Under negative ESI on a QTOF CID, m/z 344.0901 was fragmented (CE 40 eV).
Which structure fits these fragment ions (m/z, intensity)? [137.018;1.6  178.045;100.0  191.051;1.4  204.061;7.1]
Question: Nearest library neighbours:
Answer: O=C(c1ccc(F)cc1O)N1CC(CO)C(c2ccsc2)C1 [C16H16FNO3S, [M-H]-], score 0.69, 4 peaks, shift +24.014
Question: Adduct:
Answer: [M-H]-
Question: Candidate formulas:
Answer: C17H19N3OS2 (+1.2 ppm), C16H21ClFNO2S (+2.4 ppm), C15H16N5O3P (-4.9 ppm), C15H18F2NO4P (+9.3 ppm); 77 CHNOPSFCl formulas within 10 ppm
Question: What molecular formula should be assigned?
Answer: C17H19N3OS2
Question: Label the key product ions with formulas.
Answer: 204.061 C10H10N3S-; 178.045 C8H8N3S-
Question: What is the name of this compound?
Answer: 2,5-dimethyl-N-(2-phenylmethanesulfinylethyl)thieno[2,3-d]pyrimidin-4-amine
Question: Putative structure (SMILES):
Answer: Cc1nc(NCCS(=O)Cc2ccccc2)c2c(C)csc2n1
